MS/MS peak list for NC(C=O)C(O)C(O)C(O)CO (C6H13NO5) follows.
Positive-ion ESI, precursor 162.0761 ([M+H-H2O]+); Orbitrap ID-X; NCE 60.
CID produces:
{"peak_list": [[42.0336, 0.18], [43.0177, 0.14], [44.0493, 1.00], [55.0176, 0.10], [56.0492, 0.29], [60.0441, 0.27], [69.0331, 0.12], [72.0440, 0.23]]}
